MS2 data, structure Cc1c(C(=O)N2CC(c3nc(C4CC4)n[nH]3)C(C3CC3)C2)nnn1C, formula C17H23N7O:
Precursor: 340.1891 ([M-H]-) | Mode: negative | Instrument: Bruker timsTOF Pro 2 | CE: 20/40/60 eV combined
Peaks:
S > 30 %: [174.103 / 188.121 / 340.190]
M 5–30 %: [172.075 / 186.090 / 217.146 / 284.189]
Ion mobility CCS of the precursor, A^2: 195.0
